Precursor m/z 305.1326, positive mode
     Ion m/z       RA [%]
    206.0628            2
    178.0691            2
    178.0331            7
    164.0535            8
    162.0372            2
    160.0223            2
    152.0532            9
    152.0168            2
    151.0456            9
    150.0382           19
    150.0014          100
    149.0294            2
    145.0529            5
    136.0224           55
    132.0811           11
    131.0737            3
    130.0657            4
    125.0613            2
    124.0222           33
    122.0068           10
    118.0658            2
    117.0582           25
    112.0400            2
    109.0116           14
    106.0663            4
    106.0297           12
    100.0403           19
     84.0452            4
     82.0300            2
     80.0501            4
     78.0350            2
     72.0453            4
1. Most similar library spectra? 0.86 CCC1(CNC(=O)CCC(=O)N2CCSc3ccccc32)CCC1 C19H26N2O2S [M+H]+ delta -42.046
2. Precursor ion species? [M+H]+
3. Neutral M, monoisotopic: 304.1245
4. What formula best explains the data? C16H20N2O2S
5. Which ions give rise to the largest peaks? 150.0014 C7H4NOS+, 136.0224 C7H6NS+, 124.0222 C6H6NS+, 117.0582 C8H7N+, 100.0403 C4H6NO2+
6. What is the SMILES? O=C(CCC(=O)N1CCSc2ccccc21)NCC1CC1
7. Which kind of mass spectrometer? Bruker timsTOF Pro 2
8. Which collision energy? 60 eV
9. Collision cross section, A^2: 175.1
